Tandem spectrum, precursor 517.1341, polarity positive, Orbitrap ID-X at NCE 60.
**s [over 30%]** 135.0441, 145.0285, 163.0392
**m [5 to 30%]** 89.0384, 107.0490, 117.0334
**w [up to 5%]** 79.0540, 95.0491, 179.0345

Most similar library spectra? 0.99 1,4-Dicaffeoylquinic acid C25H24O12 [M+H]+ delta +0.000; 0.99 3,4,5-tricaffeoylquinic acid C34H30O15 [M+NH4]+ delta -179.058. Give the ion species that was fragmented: [M+H]+. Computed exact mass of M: 516.1268. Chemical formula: C25H24O12. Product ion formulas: 163.0392 C9H7O3+, 145.0285 C9H5O2+, 135.0441 C8H7O2+. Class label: Organooxygen compounds / Alcohols and polyols. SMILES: O=C(C=Cc1ccc(O)c(O)c1)OC1CC(O)(C(=O)O)CC(O)C1OC(=O)C=Cc1ccc(O)c(O)c1. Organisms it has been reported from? Ipomoea batatas, Cynara cardunculus, Coffea canephora, Coffea arabica and others.
